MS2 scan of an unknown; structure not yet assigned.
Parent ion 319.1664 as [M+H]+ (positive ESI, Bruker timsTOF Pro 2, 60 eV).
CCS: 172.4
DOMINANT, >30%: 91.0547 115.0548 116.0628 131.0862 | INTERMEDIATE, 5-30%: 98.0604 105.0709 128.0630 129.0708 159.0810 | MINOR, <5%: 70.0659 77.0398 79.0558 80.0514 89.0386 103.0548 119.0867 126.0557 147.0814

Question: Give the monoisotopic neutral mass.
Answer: 318.1580
Question: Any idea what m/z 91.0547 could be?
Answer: C7H7+
Question: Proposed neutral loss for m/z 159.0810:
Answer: C6H12N2O3
Question: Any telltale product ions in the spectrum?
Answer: 91.0547 = benzyl/tropylium
Question: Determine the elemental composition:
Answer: C17H22N2O4
Question: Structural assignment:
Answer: Cc1cccc(CC(CNC(=O)C2CC(=O)N(C)C2)C(=O)O)c1
